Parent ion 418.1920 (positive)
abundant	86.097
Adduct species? [M+H]+
Determine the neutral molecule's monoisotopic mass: 417.1835
Which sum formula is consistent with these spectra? C20H27N5O3S
Notes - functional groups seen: tertiary amine; nitrile; sulfonamide; benzene ring
Can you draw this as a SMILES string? CCN(CC)Cc1nc(C2(NS(=O)(=O)c3cc(C#N)ccc3C)CCCC2)no1
Which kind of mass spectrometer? Bruker timsTOF Pro 2
Collision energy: 60 eV
Collision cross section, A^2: 193.9
